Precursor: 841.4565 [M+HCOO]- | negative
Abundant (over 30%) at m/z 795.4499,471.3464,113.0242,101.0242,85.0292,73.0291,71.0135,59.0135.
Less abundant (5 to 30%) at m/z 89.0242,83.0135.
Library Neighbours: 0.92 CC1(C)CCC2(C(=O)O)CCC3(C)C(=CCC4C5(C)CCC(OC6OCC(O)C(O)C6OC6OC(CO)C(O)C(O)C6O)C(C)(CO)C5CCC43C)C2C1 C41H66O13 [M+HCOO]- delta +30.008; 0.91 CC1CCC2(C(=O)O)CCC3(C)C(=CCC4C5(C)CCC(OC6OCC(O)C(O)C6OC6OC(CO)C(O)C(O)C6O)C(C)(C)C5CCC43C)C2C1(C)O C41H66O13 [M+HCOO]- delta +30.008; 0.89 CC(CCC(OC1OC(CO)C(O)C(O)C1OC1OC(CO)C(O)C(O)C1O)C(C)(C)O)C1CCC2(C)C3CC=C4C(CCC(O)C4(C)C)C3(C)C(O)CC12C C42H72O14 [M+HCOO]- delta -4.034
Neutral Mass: 796.4609
Formula: C42H68O14
Diagnostic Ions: 113.0242 = hexuronic-acid or hexose ring fragment; 59.0135 = acetate or sugar cross-ring ion
Class: Terpene glycosides
Smiles: CC1(C)CCC2(C(=O)O)CCC3(C)C(=CCC4C5(C)CCC(OC6OC(CO)C(O)C(O)C6OC6OC(CO)C(O)C(O)C6O)C(C)(CO)C5CCC43C)C2C1
Name: (3beta,5xi,9xi)-3-{[2-O-(beta-D-Glucopyranosyl)-beta-D-glucopyranosyl]oxy}-23-hydroxyolean-12-en-28-oic acid
Main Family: Araliaceae
Instrument: Orbitrap ID-X
Collision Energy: NCE 15/20/60 merged
